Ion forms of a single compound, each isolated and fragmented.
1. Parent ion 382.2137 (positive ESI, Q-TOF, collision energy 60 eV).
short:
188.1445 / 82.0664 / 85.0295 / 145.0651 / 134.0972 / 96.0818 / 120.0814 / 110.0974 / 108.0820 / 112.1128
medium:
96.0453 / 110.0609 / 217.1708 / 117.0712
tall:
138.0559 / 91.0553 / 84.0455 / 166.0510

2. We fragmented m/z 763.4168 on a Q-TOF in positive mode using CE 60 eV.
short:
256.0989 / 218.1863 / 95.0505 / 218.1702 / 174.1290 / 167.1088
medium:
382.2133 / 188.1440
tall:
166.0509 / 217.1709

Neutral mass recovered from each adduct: 381.2064 from 382.2137 as [M+H]+; 381.2048 from 763.4168 as [2M+H]+.
Question: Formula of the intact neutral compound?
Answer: C22H27N3O3
Question: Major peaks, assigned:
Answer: from the [M+H]+ precursor, 166.0510 C8H8NO3+, 138.0559 C7H8NO2+, 96.0453 C5H6NO+, 91.0553 C7H7+, 84.0455 C4H6NO+
Question: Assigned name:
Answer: 1-(2-{7-benzyl-2,7-diazaspiro[4.4]nonan-2-yl}-2-oxoethyl)-4-hydroxy-6-methyl-1,2-dihydropyridin-2-one
Question: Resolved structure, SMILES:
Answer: Cc1cc(O)cc(=O)n1CC(=O)N1CCC2(CCN(Cc3ccccc3)C2)C1
